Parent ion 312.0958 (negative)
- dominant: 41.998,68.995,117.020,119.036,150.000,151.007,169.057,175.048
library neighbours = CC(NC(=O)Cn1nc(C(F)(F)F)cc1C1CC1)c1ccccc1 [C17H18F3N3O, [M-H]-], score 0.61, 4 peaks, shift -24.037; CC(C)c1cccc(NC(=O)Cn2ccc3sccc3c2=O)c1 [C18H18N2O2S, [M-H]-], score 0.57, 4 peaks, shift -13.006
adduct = [M-H]-
neutral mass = 313.1038
formula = C14H14F3N3O2
precursor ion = C14H13F3N3O2-
diagnostic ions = 41.998 = cyanate
rdbe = 8
smiles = n1(CC(=O)NCc2ccco2)nc(C(F)(F)F)cc1C1CC1
instrument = Orbitrap ID-X
collision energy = NCE 60
